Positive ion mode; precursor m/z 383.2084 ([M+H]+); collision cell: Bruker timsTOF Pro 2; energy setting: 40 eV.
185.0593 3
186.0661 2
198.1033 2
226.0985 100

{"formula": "C21H26N4O3", "fragments": "226.0985 C13H12N3O+", "smiles": "CC1CC(NC(=O)C(=O)Nc2cc(-c3ccccc3)nn2C2CC2)CCC1O"}
